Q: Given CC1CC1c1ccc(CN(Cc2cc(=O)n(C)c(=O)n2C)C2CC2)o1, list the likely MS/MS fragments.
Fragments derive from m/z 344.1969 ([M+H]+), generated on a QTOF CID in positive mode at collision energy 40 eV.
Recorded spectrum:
peak_list = {
    69.034: (4, "C4H5O+"),
    79.055: (6, "C6H7+"),
    91.054: (8, "C7H7+"),
    107.049: (7, "C7H7O+"),
    125.071: (5, "C6H9N2O+"),
    135.081: (100, "C9H11O+"),
    139.087: 21,
    141.066: (4, "C6H9N2O2+"),
    153.066: (11, "C7H9N2O2+"),
    167.082: (6, "C8H11N2O2+"),
    181.085: 5,
    222.124: (6, "C11H16N3O2+")
}
